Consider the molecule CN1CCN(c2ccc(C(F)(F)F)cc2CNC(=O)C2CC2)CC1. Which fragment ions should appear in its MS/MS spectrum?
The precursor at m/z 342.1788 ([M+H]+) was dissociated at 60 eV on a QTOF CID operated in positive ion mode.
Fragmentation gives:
strong (>30%): 166.0464 [C9H6F2N+] 198.0525 [C10H7F3N+] 159.0418 [C8H6F3+] 186.0527 [C9H7F3N+] 144.0814 199.0604 [C10H8F3N+]
medium (5-30%): 117.0580 214.0836 [C11H11F3N+]
CCS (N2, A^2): 176.2
